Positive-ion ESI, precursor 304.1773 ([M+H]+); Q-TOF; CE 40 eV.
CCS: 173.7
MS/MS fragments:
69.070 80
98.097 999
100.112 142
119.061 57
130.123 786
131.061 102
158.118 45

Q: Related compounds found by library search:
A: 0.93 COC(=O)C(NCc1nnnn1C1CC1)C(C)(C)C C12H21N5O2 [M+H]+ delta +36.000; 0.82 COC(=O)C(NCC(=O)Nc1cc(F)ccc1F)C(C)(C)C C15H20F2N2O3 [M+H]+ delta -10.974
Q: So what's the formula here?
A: C15H21N5O2
Q: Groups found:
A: ester, methoxy, secondary amine, benzene ring
Q: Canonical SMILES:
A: COC(=O)C(NCc1nnnn1-c1ccccc1)C(C)(C)C
